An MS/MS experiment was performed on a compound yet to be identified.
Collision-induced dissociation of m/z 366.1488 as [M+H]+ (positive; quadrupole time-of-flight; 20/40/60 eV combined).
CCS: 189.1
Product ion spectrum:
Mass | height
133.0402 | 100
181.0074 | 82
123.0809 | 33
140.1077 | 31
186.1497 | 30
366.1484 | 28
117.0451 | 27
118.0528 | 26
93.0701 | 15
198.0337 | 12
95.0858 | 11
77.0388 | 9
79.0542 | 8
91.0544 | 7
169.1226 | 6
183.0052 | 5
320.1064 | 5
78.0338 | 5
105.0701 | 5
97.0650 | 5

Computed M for [M+H]+: 366.1488 - 1.0073 = 365.1415
Entry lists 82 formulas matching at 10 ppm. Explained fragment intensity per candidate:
C16H21FN5O2P -0.5 ppm, 96%
C17H23N3O4S +1.6 ppm, 99%
C11H24N7O3PS +4.5 ppm, 100%
Coverage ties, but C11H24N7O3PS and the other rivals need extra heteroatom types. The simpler C17H23N3O4S is right (+1.6 ppm; RDBE 8).
Proposed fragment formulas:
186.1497 C10H20NO2+, loss of C7H4N2O2S
181.0074 C7H5N2O2S+, loss of C10H19NO2
140.1077 C8H14NO+, loss of C9H10N2O3S
123.0809 C8H11O+, loss of C9H13N3O3S
118.0528 C7H6N2+, loss of C10H18NO4S
117.0451 C7H5N2+, loss of C10H19NO4S
93.0701 C7H9+, loss of C10H15N3O4S
Annotation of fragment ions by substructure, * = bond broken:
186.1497 *NC1CC(OCC)C12CCOCC2
181.0074 *S(=O)(=O)c1c[nH]c2ncccc12
140.1077 *NC1CC(*)C12CCOCC2
123.0809 *C1CC(*)C12CCOCC2
We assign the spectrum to N-{3-ethoxy-7-oxaspiro[3.5]nonan-1-yl}-1H-pyrrolo[2,3-b]pyridine-3-sulfonamide, formula C17H23N3O4S, SMILES CCOC1CC(NS(=O)(=O)c2c[nH]c3ncccc23)C12CCOCC2.
